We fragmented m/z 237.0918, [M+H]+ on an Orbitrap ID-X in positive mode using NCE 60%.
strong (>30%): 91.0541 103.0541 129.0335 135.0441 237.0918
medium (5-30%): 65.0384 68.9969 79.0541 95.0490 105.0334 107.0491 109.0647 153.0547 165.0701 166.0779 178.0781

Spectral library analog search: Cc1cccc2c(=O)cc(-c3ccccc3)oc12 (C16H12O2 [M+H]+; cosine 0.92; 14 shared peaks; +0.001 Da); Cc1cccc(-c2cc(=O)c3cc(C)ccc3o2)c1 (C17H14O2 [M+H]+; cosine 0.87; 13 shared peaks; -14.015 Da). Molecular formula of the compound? C16H12O2. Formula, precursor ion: C16H13O2+. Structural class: Phenylpropanoids and polyketides > Flavonoids > Flavones. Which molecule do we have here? 6-Methylflavone. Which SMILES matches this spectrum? Cc1ccc2oc(-c3ccccc3)cc(=O)c2c1.
